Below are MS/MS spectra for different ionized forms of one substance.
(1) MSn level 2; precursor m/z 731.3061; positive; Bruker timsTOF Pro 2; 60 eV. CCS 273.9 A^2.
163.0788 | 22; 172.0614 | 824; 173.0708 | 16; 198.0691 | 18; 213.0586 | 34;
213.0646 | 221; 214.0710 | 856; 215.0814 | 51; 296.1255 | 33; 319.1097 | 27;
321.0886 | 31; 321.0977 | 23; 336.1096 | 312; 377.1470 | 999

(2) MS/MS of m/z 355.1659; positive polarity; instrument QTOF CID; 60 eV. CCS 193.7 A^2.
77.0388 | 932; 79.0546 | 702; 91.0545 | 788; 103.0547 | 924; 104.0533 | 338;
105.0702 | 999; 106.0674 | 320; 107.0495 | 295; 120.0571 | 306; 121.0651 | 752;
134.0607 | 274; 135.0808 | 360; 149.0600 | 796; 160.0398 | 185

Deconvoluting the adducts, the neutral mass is 354.1584 from 731.3061 as [2M+Na]+, 354.1586 from 355.1659 as [M+H]+.
What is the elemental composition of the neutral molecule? C20H22N2O4
Fragmentation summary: from the [M+H]+ precursor, 149.0600 C9H9O2+; 105.0702 C8H9+; 103.0547 C8H7+; 91.0545 C7H7+; 77.0388 C6H5+
Structure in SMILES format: C(=O)(COc1ccc(OC)cc1CC=C)Nc1cccc(C(=O)NC)c1
